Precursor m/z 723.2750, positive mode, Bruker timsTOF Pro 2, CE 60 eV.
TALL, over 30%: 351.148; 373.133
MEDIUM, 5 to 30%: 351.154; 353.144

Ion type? [2M+Na]+
Exact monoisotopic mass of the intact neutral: 350.1413
Top-ranked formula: C16H22N4O3S
